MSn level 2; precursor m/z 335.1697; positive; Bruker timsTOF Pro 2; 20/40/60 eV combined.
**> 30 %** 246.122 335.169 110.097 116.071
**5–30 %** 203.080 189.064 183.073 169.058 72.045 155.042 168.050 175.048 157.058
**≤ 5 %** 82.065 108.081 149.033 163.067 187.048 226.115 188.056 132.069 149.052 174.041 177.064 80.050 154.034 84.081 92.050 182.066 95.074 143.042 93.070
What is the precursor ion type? [M+H]+. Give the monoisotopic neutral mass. 334.1617. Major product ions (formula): 246.122 C11H15F3N3+, 203.080 C9H10F3N2+, 189.064 C8H8F3N2+, 175.048 C7H6F3N2+, 116.071 C5H10NO2+, 110.097 C7H12N+, 82.065 C5H8N+, 72.045 C3H6NO+. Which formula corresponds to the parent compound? C14H21F3N4O2. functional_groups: tertiary amine; carbamate; piperidine; imidazole; trifluoromethyl. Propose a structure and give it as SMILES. CN(C)C(=O)OCCN1CCC(c2nc(C(F)(F)F)c[nH]2)CC1.
